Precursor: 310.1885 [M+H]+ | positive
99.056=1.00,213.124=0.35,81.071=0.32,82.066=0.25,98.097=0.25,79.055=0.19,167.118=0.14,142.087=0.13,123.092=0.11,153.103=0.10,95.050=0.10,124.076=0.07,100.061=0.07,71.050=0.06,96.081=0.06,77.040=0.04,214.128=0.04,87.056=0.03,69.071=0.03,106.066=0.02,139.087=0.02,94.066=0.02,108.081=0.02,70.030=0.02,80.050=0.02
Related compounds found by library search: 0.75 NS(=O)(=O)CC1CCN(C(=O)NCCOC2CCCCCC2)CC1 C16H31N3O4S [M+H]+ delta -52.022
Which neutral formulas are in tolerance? C12H28N3O4P (-1.7 ppm), C14H23N5O3 (+3.7 ppm), C14H23F4N3 (-5.1 ppm), C14H31NO2S2 (+5.2 ppm), C14H26ClF2N3 (+9.4 ppm); 14 CHNOPSFCl formulas within 10 ppm
Deduce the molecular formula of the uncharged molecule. C14H23N5O3
Identify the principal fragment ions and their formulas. 213.124 C10H17N2O3+, 167.118 C9H15N2O+, 142.087 C7H12NO2+, 99.056 C4H7N2O+, 98.097 C6H12N+, 82.066 C5H8N+, 81.071 C6H9+, 79.055 C6H7+
Elucidated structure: C(=O)(O)C1(C)CCN(C(=O)NCCn2cnnc2CC)CC1
Identify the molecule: 1-{[2-(3-ethyl-4H-1,2,4-triazol-4-yl)ethyl]carbamoyl}-4-methylpiperidine-4-carboxylic acid
Which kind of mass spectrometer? Bruker timsTOF Pro 2
CE: 60 eV
CCS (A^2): 167.2
